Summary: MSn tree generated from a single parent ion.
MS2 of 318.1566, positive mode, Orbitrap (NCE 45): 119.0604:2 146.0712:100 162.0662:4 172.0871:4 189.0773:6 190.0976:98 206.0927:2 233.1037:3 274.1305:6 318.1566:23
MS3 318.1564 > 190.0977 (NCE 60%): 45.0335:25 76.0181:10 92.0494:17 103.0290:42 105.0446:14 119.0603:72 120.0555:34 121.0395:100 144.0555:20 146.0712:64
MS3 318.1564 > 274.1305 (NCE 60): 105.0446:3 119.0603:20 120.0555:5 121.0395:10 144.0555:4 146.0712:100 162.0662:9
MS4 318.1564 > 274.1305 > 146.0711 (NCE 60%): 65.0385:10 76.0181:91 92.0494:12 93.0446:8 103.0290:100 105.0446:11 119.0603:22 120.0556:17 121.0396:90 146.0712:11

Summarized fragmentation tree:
C15H20N5O3+ -(C2H4O)-> C13H16N5O2+
Adduct	[M+H]+
Formula	C15H19N5O3
Smiles	c1(-c2noc(C(=O)NC(C)C)n2)ccnc(N2CCOCC2)c1
Name	3-[2-(MORPHOLIN-4-YL)PYRIDIN-4-YL]-N-(PROPAN-2-YL)-1,2,4-OXADIAZOLE-5-CARBOXAMIDE
